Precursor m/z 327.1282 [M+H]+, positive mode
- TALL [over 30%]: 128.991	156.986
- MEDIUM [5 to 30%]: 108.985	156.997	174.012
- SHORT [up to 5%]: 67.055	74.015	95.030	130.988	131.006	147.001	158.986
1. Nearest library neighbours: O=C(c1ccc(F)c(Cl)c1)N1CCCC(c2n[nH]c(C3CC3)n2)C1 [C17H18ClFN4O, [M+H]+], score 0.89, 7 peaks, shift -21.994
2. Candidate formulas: C15H23N2O2PS (-2.6 ppm), C16H20ClFN2O2 (+3.6 ppm), C10H15FN10S (+7.2 ppm); 54 CHNOPSFCl formulas within 10 ppm
3. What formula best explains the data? C16H20ClFN2O2
4. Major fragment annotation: 174.012 C7H6ClFNO+; 156.986 C7H3ClFO+; 128.991 C6H3ClF+
5. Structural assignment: O=C(NC1CCCC1N1CCC(O)C1)c1ccc(F)c(Cl)c1
6. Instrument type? Bruker timsTOF Pro 2
7. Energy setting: 60 eV
